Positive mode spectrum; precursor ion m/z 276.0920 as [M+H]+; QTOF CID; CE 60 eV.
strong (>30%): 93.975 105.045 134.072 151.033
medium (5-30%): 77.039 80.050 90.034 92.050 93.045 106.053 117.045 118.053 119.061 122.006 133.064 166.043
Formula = C12H13N5OS
Smiles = CCc1nc(CSc2nnc(C)c(C)c2C#N)no1
